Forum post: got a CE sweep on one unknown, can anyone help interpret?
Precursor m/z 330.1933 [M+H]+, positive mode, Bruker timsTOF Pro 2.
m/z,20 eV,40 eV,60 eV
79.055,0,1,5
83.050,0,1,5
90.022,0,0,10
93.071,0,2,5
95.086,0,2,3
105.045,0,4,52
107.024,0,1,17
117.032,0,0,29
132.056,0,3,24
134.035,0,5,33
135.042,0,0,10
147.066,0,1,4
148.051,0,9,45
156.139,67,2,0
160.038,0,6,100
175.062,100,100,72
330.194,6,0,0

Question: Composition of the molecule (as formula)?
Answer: C17H23N5O2
Question: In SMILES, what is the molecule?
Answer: Cc1cc2nccc(NC(=O)N3CC(CC4CCOCC4)C3)n2n1
